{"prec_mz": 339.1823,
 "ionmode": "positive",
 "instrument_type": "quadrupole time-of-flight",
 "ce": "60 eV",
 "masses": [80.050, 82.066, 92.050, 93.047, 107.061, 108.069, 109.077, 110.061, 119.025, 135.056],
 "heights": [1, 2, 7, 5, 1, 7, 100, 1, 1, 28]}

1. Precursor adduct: [M+H]+
2. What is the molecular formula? C19H22N4O2
3. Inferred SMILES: Cc1cc(NC(=O)NCc2ccc(CN3CCCC3=O)cc2)ccn1
